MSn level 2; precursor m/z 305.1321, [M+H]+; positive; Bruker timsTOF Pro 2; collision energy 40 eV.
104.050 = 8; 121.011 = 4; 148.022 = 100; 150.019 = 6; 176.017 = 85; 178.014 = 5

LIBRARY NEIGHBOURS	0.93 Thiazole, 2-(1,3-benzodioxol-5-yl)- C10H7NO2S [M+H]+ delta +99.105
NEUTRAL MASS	304.1245
FORMULA	C16H20N2O2S
SMILES	CCOCC1CCN(C(=O)c2nsc3ccc(C)cc23)C1
